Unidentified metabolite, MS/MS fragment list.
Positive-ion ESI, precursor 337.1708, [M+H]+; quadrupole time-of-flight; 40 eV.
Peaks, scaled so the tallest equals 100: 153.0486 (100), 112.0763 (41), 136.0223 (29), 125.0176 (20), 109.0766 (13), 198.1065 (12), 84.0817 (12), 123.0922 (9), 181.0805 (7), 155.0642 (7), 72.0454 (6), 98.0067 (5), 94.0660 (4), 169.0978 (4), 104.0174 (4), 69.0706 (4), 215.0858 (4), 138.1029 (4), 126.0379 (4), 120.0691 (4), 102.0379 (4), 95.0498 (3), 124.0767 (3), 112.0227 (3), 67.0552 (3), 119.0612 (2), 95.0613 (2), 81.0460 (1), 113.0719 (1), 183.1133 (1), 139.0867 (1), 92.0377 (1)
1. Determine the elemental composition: C16H24N4O2S
2. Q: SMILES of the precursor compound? C1CCCC(C(=O)N2CCSCC2c2cnn(CC)c2)NC1=O
3. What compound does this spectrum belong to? 7-[3-(1-ethyl-1H-pyrazol-4-yl)thiomorpholine-4-carbonyl]azepan-2-one
